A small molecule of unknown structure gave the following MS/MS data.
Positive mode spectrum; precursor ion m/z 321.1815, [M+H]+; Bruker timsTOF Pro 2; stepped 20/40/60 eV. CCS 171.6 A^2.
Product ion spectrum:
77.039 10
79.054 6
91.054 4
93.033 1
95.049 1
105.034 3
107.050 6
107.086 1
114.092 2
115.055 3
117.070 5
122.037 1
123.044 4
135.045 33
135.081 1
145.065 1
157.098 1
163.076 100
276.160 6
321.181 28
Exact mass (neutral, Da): 320.1736
Q: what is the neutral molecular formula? C17H24N2O4
Number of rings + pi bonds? 7
Substructure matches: amide; methoxy; tertiary amine; benzene ring; pyrrolidine
Which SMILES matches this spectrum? c1(CN2CCCC2(COC)C(N)=O)cccc2c1OCCCO2
